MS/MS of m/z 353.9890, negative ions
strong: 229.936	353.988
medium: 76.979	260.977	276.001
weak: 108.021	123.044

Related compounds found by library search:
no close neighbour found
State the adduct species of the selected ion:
[M-H]-
What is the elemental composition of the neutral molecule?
C14H15BrNO3P
Give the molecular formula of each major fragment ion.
229.936 C7H6BrNOP-; 123.044 C7H7O2-; 76.979 CH2O2P-
Can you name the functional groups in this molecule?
methoxy, aniline nitrogen, benzene ring, aryl bromide
Structure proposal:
COc1ccc(OP(C)(=O)Nc2cccc(Br)c2)cc1
Instrument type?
Orbitrap ID-X
Collision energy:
20% (normalized)
